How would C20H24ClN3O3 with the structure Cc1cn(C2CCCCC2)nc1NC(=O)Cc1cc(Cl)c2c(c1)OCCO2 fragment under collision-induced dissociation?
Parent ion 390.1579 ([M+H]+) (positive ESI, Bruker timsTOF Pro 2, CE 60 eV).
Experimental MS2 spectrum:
{"peak_list": [[183.0214, 100.0, "C9H8ClO2+"], [98.0725, 18.6, "C4H8N3+"], [157.0064, 17.8, "C7H6ClO2+"], [155.0269, 14.2, "C8H8ClO+"], [165.0111, 7.1, "C9H6ClO+"], [91.0554, 6.2, "C7H7+"], [111.0004, 2.4, "C6H4Cl+"], [127.0317, 2.4, "C7H8Cl+"], [138.9958, 2.2, "C7H4ClO+"], [81.0460, 2.0, "C4H5N2+"]]}
CCS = 192.4
